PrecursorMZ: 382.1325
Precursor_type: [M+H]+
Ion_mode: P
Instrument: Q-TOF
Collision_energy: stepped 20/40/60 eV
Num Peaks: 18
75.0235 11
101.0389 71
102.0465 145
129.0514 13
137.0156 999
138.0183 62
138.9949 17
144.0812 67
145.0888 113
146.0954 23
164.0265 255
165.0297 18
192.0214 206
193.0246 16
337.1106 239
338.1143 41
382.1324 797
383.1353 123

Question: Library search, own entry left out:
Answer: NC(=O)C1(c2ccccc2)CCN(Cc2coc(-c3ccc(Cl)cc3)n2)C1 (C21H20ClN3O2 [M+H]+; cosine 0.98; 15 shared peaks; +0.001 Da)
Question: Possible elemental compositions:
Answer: C14H20ClN9S (+0.3 ppm), C21H20ClN3O2 (+2.1 ppm), C11H20FN7O5S (+5.7 ppm), C11H23F3N3O6P (-6.4 ppm); 115 CHNOPSFCl formulas within 10 ppm
Question: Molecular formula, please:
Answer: C21H20ClN3O2
Question: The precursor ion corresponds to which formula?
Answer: C21H21ClN3O2+
Question: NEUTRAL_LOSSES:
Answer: CH3NO (formamide (or NH3 + CO)) to 337.1106
Question: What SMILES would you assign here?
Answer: NC(=O)C1(c2ccccc2)CCN(Cc2coc(-c3cccc(Cl)c3)n2)C1
